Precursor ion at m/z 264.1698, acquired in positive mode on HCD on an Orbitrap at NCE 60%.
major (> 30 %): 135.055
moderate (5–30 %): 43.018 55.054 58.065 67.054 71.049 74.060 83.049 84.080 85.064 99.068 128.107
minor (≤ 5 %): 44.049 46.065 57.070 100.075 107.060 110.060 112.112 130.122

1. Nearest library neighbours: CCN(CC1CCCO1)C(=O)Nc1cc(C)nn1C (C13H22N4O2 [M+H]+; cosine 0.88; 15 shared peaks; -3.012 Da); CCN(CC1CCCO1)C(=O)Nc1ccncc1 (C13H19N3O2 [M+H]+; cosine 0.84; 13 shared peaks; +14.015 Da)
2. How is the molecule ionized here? [M+H]+
3. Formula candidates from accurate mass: C9H22ClN7 (0.0 ppm), C7H18FN9O (+2.6 ppm), C14H21N3O2 (-3.2 ppm)
4. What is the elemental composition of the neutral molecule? C14H21N3O2
5. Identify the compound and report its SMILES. CCN(CC1CCCO1)C(=O)Nc1ccncc1C
6. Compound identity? 3-ethyl-1-(3-methylpyridin-4-yl)-3-[(oxolan-2-yl)methyl]urea
